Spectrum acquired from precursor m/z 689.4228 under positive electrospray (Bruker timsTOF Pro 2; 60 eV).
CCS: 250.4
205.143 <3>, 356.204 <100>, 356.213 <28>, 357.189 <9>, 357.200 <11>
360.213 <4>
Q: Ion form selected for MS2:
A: [2M+Na]+
Q: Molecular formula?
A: C17H27N5O2
